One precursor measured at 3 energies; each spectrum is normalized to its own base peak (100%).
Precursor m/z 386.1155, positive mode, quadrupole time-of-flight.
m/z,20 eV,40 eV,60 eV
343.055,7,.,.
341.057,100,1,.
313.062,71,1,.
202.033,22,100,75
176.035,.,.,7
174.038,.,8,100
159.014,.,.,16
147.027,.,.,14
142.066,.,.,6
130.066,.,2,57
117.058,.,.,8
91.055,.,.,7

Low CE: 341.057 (C15H12F3N2O2S+) most intense. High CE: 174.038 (C10H8NS+) most intense.
Question: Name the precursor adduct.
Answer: [M+H]+
Question: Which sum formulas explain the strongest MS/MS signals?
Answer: 341.057 C15H12F3N2O2S+, 313.062 C14H12F3N2OS+, 174.038 C10H8NS+, 159.014 C9H5NS+
Question: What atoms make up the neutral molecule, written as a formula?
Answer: C17H18F3N3O2S
Question: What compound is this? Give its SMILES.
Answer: Cc1ccc(-c2nc(C(=O)N(CC(=O)N(C)C)CC(F)(F)F)cs2)cc1
